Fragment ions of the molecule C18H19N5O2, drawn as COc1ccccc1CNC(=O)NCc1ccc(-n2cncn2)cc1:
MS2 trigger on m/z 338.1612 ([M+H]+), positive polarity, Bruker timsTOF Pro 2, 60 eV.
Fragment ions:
>30%: [131.061 [C8H7N2+] / 159.080 / 201.078 [C10H9N4O+]]
5-30%: [77.038 [C6H5+] / 89.039 [C7H5+] / 90.046 [C7H6+] / 91.055 [C7H7+] / 104.050 [C7H6N+] / 118.053 [C7H6N2+] / 119.061 [C7H7N2+] / 132.045 [C8H6NO+] / 145.064 / 146.069 / 158.071 [C9H8N3+] / 175.098 [C9H11N4+]]
<5%: [103.055 [C8H7+] / 105.057 [C7H7N+] / 147.056 [C8H7N2O+] / 160.051 / 173.083 [C9H9N4+]]
